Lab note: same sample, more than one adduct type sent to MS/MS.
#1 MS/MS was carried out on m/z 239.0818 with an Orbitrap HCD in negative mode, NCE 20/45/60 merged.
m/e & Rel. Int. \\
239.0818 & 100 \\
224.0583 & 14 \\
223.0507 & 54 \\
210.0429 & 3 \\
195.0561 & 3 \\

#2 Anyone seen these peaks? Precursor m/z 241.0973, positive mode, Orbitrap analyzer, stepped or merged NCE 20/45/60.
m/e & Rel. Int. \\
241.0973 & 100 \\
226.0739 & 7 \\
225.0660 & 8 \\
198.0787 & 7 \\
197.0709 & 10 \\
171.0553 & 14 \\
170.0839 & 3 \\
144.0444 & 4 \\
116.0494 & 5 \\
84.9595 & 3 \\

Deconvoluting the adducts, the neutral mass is 240.0891 from 239.0818 as [M-H]-, 240.0900 from 241.0973 as [M+H]+.
Question: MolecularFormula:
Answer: C14H12N2O2
Question: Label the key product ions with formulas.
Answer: from the [M-H]- precursor, 224.0583 C13H8N2O2-; 223.0507 C13H7N2O2-; 210.0429 C12H6N2O2-; 195.0561 C12H7N2O-
Question: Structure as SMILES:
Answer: c1cccc2c1-c1nc(C(C)C)[nH]c1C(=O)C2=O
